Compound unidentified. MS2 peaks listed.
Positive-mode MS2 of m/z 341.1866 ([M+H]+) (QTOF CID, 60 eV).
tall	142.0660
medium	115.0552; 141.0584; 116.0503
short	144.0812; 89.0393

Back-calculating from [M+H]+, 341.1866 - 1.0073 yields a neutral mass of 340.1793 Da.
Accurate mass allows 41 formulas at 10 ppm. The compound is C20H24N2O3 (+1.9 ppm, 10 rings plus double bonds).
The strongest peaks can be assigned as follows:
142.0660 C10H8N+, loss of C10H17NO3
141.0584 C10H7N+, loss of C10H18NO3
116.0503 C8H6N+, loss of C12H19NO3
115.0552 C9H7+, loss of C11H18N2O3
Confirmed: O=C(O)C1CCOC1C1CCN(Cc2ccc3ncccc3c2)CC1 (C20H24N2O3).
